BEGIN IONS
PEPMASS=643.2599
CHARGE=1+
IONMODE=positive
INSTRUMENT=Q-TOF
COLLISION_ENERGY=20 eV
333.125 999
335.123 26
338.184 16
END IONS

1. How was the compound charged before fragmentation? [2M+Na]+
2. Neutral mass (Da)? 310.1351
3. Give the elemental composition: C15H22N2O3S
4. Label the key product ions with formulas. 333.125 C15H22N2NaO3S+
